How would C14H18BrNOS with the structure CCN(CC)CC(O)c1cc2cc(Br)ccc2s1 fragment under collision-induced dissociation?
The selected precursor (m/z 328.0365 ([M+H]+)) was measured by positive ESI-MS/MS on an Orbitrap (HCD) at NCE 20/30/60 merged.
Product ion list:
above 30% of base peak: 160.0342 [C10H8S+] 310.0259 [C14H17BrNS+]
5-30%: 56.0495 [C3H6N+] 72.0807 [C4H10N+] 86.0963 [C5H12N+] 187.0452 224.9370 [C9H6BrS+] 238.9523 [C10H8BrS+] 265.9635 [C11H9BrNS+] 280.9869 [C12H12BrNS+] 328.0368 [C14H19BrNOS+]
below 5%: 58.0651 [C3H8N+] 81.0573 [C5H7N+] 148.0342 [C9H8S+] 161.0420 [C10H9S+] 186.0374
